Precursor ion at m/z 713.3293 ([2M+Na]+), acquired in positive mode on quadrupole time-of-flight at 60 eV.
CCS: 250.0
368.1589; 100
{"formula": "C18H23N3O4", "precursor_ion": "C36H46N6NaO8+", "fragments": "368.1589 C18H23N3NaO4+"}
